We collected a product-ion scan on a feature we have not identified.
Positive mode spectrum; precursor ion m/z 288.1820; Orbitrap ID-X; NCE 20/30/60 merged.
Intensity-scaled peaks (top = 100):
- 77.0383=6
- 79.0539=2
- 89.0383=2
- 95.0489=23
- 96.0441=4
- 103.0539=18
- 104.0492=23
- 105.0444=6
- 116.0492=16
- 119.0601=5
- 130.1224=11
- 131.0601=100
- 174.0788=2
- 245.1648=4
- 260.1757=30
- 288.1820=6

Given [M+H]+, one obtains M = 288.1820 - 1.0073 = 287.1747 Da.
The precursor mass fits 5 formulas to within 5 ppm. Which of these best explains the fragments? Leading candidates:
C15H21N5O +0.4 ppm, 100%
C7H23ClFN9 -0.6 ppm, 0%
C15H29NS2 +2.0 ppm, 1%
C12H22FN5O2 -3.6 ppm, 32%
C10H21F4N5 +4.9 ppm, 0%
Preferred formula C15H21N5O -- +0.4 ppm, RDBE 8, strongest fragment support.
Fragment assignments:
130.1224 C7H16NO+, loss of C8H6N4
116.0492 C8H6N+, loss of C7H16N4O
104.0492 C7H6N+, loss of C8H16N4O
96.0441 C5H6NO+, loss of C10H16N4
95.0489 C6H7O+, loss of C9H15N5
77.0383 C6H5+, loss of C9H17N5O; phenyl
Structural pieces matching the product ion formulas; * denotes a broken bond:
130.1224 *NC(=O)CC(C)CCC
104.0492 *NCc1ccc(*)cc1
77.0383 *c1ccc(*)cc1
The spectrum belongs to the C15H21N5O compound CCCC(C)CC(=O)NCc1ccc(-c2nn[nH]n2)cc1.
A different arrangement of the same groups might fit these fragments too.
